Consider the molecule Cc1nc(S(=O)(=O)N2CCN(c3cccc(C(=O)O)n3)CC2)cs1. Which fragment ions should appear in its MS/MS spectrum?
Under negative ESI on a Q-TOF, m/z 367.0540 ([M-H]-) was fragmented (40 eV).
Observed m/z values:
#mass/charge,height
63.964,2
64.972,3
93.046,3
98.007,3
107.062,4
119.061,19
162.103,23
178.098,5
189.037,2
202.044,4
206.094,100
214.043,3
218.076,5
226.066,30
259.103,8
